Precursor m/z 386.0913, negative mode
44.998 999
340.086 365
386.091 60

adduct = [M+HCOO]-
candidate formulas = C18H16ClN3O2 (0.0 ppm), C9H17F5N3O3P (+1.0 ppm), C12H21Cl2F4NO (-1.6 ppm); 36 CHNOPSFCl formulas within 5 ppm
formula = C18H16ClN3O2
fragments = 340.086 C18H15ClN3O2-
smiles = O=C(NCc1ccc(Cl)cc1)NCc1ccc(-c2ccoc2)nc1
instrument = Orbitrap ID-X
collision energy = NCE 15
